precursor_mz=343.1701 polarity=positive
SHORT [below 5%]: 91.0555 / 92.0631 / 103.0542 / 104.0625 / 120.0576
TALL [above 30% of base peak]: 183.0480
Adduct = [M+NH4]+
Formula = C16H23NO4S
Fragments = 183.0480 C9H11O2S+
Smiles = Cc1ccc(CNC(=O)C2(C(C)C)COC2)cc1S(C)(=O)=O
Instrument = Bruker timsTOF Pro 2
Collision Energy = 40 eV
